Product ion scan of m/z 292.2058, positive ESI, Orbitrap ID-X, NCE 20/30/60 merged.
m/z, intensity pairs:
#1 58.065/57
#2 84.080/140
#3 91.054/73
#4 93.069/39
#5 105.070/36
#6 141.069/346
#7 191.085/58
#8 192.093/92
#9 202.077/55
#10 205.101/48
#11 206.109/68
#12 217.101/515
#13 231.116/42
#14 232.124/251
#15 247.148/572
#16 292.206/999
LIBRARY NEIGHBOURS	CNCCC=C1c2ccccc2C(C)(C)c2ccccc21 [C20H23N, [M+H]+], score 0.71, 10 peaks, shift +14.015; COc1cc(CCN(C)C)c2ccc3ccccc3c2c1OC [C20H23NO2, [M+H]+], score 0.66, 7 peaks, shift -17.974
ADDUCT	[M+H]+
FORMULA	C21H25N
PRECURSOR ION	C21H26N+
FRAGMENTS	247.148 C19H19+; 217.101 C17H13+; 141.069 C11H9+
NEUTRAL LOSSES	C2H7N (dimethylamine or ethylamine) to 247.148
DIAGNOSTIC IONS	58.065 = dimethyliminium
CLASS	Benzenoids > Anthracenes
SMILES	CN(C)CCC=C1c2ccccc2C(C)(C)c2ccccc21
NAME	Melitracen
